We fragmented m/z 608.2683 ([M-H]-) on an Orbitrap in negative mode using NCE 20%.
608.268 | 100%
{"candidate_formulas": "C29H50Cl2FN3OS2 (-0.1 ppm), C35H39N5O3S (-2.9 ppm), C29H38F3N5O6 (-3.0 ppm), C22H40F5N7O5S (+3.9 ppm); 236 CHNOPSFCl formulas within 5 ppm", "formula": "C35H39N5O3S"}
